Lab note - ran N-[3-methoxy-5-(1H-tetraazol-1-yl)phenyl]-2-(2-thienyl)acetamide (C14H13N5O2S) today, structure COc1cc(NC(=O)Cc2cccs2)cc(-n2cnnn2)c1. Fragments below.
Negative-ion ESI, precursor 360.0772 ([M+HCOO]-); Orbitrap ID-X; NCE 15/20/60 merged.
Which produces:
147.0431 45.3 / 173.0222 13.8 / 174.0301 11.6 / 314.0719 100.0 C14H12N5O2S-
